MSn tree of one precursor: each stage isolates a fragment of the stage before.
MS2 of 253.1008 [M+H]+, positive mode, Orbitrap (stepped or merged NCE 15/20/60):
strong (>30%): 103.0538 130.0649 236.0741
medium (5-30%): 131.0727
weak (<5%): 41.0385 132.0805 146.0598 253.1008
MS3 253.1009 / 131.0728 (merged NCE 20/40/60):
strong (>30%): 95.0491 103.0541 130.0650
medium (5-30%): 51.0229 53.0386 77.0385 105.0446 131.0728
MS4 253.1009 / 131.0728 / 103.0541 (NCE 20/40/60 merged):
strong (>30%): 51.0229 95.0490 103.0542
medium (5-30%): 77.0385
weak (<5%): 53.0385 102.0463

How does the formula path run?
C12H17N2O2S+, minus C3H8NO2S gives C9H9N+, minus CH2N gives C8H7+
Q: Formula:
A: C12H16N2O2S
Q: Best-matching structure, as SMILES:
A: NC1c2ccccc2CC1NS(=O)(=O)C1CC1
